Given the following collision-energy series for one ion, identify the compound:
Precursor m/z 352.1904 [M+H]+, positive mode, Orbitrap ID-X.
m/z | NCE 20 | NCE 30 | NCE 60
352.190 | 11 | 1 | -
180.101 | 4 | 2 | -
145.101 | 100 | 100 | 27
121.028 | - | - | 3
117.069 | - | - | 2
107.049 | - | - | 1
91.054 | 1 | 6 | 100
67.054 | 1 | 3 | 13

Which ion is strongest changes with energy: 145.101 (C11H13+) at the low end, 91.054 (C7H7+) at the high end.
Formula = C22H25NO3
Class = Benzene and substituted derivatives / Phenylacetamides
Smiles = O=C(NC(C)C1COc2ccccc2O1)C1(c2ccccc2)CCCC1
